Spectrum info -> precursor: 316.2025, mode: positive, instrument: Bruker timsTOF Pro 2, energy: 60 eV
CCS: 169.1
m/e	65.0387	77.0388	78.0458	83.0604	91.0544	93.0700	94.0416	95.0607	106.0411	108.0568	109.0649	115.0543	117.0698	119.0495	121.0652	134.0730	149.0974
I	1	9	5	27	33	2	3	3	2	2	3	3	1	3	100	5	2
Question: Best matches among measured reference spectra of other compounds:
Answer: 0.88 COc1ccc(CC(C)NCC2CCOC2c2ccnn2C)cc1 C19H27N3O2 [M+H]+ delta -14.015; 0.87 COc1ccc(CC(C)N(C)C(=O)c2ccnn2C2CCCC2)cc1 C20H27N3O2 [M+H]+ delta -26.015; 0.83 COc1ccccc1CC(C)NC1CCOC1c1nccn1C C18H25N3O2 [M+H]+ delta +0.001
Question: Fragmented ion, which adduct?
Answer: [M+H]+
Question: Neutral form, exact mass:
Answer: 315.1947
Question: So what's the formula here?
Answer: C18H25N3O2
Question: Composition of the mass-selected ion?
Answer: C18H26N3O2+
Question: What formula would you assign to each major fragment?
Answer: 121.0652 C8H9O+; 91.0544 C7H7+; 83.0604 C4H7N2+
Question: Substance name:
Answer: N-[1-(4-methoxyphenyl)propan-2-yl]-N-methyl-3-(4-methyl-1H-pyrazol-1-yl)propanamide
Question: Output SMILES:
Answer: COc1ccc(CC(C)N(C)C(=O)CCn2cc(C)cn2)cc1
